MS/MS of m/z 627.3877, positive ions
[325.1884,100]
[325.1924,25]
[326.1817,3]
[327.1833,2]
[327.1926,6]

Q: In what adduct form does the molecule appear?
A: [2M+Na]+
Q: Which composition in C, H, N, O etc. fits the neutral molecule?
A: C18H26N2O2
Q: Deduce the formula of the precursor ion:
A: C36H52N4NaO4+
Q: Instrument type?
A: Bruker timsTOF Pro 2
Q: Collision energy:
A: 40 eV
